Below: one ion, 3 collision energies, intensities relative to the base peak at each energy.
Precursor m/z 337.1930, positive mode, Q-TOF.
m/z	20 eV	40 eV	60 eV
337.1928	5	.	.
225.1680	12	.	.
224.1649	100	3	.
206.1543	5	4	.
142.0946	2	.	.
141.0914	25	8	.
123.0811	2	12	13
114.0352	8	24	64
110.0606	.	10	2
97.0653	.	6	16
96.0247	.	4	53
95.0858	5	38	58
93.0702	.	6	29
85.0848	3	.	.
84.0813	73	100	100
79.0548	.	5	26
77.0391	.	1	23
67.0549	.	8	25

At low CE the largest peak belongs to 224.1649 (C13H22NO2+); by high CE, 84.0813 (C5H10N+) is largest.
ADDUCT: [M+H]+
FRAGMENTS: 224.1649 C13H22NO2+, 141.0914 C8H13O2+, 114.0352 C5H5FNO+, 97.0653 C6H9O+, 96.0247 C5H3FN+, 95.0858 C7H11+, 93.0702 C7H9+, 84.0813 C5H10N+
FORMULA: C18H25FN2O3
SMILES: O=C(CCC1CCOCC1)N1CCC(Oc2ncccc2F)CC1
